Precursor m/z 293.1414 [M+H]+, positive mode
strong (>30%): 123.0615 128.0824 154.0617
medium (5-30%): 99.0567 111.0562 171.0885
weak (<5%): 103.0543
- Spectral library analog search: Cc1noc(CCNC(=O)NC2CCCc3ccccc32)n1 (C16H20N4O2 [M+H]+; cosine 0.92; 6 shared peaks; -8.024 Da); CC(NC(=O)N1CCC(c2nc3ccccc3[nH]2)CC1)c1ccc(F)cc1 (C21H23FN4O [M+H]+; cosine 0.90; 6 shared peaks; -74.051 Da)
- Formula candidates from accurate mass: C9H20F4N4S (-1.2 ppm), C14H17FN4O2 (+1.9 ppm), C9H17F5N4O (+6.4 ppm), C15H26Cl2O (-6.7 ppm), C9H20N6O3S (+8.1 ppm); 22 CHNOPSFCl formulas within 10 ppm
- What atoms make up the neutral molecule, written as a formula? C14H17FN4O2
- Which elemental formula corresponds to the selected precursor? C14H18FN4O2+
- Contained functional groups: urea; benzene ring; aryl fluoride
- Compound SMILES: Cc1noc(CCNC(=O)NC(C)c2ccc(F)cc2)n1
- Instrument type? Bruker timsTOF Pro 2
- Energy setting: 20 eV
- CCS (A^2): 245.2
